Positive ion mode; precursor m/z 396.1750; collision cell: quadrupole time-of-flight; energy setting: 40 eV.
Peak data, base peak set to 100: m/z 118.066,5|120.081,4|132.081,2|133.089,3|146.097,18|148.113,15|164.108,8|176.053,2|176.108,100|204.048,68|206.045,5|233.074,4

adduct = [M+H]+
formula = C22H25N3O2S
smiles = Cc1cc(C)c2c(C)c(C(=O)NCc3ccccc3N3CCOCC3)sc2n1
